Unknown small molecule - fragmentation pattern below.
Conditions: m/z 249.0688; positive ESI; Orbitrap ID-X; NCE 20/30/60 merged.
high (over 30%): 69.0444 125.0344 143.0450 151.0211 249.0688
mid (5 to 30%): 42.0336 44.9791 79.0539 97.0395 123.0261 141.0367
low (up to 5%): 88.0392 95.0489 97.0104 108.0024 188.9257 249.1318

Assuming [M+H]+, subtracting the adduct gives 249.0688 - 1.0073 = 248.0615 Da for the neutral.
Exam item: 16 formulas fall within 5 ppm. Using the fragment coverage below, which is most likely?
C12H12N2O2S -1.7 ppm, 78%
C7H13ClN6S +1.7 ppm, 37%
C9H10F2N2O4 +2.7 ppm, 69%
C10H6F2N6 -2.7 ppm, 30%
C7H12F4N2OS +3.5 ppm, 53%
Anyone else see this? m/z 151.0211 fits C8H7OS+ from C12H12N2O2S but nothing from C9H10F2N2O4.
C12H12N2O2S explains the most fragment signal, so it is taken as the formula (-1.7 ppm, 8 rings plus double bonds).
Major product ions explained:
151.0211 C8H7OS+, loss of C4H6N2O
125.0344 C5H5N2O2+, loss of C7H8S
123.0261 C7H7S+, loss of C5H6N2O2
97.0395 C4H5N2O+, loss of C8H8OS
79.0539 C6H7+, loss of C6H6N2O2S
69.0444 C3H5N2+, loss of C9H8O2S
44.9791 CHS+, loss of C11H12N2O2
Fragments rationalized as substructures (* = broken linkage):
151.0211 *C(=O)c1ccc(SC)cc1
125.0344 *C(=O)c1[nH]c(=O)[nH]c1C
123.0261 *c1ccc(SC)cc1
97.0395 *c1[nH]c(=O)[nH]c1C
Identity: Enoximone, C12H12N2O2S, structure CSc1ccc(C(=O)c2[nH]c(=O)[nH]c2C)cc1.
Ontology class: Organooxygen compounds / Carbonyl compounds
